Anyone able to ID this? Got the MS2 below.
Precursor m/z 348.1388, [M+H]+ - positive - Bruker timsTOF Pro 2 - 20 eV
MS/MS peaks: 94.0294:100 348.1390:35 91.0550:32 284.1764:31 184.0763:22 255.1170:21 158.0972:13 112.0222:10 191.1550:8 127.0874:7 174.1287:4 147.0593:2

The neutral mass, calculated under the [M+H]+ assumption, is 348.1388 - 1.0073 = 347.1315 Da.
Formula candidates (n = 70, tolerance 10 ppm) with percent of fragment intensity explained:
C14H22FN3O4S +0.1 ppm, 88%
C17H19ClFN5 +0.6 ppm, 80%
C12H16F3N7O2 -0.7 ppm, 80%
C17H21N3O3S +3.3 ppm, 100%
We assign C17H21N3O3S, which fits the MS/MS peaks best (+3.3 ppm; RDBE = 9).
Subformula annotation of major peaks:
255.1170 C12H19N2O2S+, loss of C5H3NO
127.0874 C6H11N2O+, loss of C11H11NO2S
112.0222 C5H6NS+, loss of C12H16N2O3
94.0294 C5H4NO+, loss of C12H18N2O2S
91.0550 C7H7+, loss of C10H15N3O3S; benzyl/tropylium
Each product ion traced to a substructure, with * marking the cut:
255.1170 *NC1CCN(S(=O)(=O)Cc2ccccc2)CC1
127.0874 *C(=O)NC1CCN(*)CC1
94.0294 *C(=O)c1cc[nH]c1
91.0550 *Cc1ccccc1
ID: O=C(NC1CCN(S(=O)(=O)Cc2ccccc2)CC1)c1cc[nH]c1  FORMULA: C17H21N3O3S
